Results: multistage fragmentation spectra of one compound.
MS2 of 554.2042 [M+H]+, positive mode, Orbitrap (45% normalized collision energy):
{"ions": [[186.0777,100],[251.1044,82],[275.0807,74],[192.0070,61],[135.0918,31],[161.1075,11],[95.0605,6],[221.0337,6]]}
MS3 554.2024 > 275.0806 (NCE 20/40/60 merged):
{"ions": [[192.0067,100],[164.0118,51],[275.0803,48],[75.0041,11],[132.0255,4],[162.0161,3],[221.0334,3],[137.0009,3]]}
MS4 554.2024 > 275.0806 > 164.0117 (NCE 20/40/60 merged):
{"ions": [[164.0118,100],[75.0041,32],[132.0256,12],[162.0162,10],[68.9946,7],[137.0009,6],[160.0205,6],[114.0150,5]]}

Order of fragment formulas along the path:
C26H24F4N9O+ -(C14H13N7)-> C12H11F4N2O+ -(C6H9NO)-> C6H2F4N+
formula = C26H23F4N9O
smiles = N#CCC1(n2cc(-c3ncnc4[nH]ccc34)cn2)CN(C2CCN(C(=O)c3ccnc(C(F)(F)F)c3F)CC2)C1
name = Itacitinib
